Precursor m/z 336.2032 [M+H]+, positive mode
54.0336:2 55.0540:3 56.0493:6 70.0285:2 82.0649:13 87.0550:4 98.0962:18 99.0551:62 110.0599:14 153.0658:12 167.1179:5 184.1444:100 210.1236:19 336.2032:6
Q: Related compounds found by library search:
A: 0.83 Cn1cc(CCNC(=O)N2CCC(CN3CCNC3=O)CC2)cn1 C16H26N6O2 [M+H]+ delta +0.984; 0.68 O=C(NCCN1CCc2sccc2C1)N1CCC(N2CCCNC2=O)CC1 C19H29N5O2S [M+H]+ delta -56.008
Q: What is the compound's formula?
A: C16H25N5O3
Q: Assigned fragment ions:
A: 210.1236 C10H16N3O2+, 184.1444 C9H18N3O+, 110.0599 C6H8NO+, 99.0551 C4H7N2O+, 98.0962 C6H12N+
Q: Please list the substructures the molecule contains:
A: urea; piperidine
Q: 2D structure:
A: CCc1nc(CNC(=O)N2CCC(CN3CCNC3=O)CC2)co1
Q: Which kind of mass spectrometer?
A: Orbitrap ID-X
Q: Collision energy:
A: merged NCE 20/30/60
